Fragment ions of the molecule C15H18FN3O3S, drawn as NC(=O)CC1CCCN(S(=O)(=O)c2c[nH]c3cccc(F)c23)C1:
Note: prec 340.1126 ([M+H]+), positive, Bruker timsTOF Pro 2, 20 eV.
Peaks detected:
peakList = [(340.1128, 15, "C15H19FN3O3S+"), (323.0867, 56, "C15H16FN2O3S+"), (276.1517, 8), (259.1246, 4), (243.1294, 2), (205.0642, 3, "C7H13N2O3S+"), (198.0020, 12, "C8H5FNO2S+"), (143.1177, 3, "C7H15N2O+"), (126.0917, 100, "C7H12NO+"), (125.1076, 19, "C7H13N2+")]
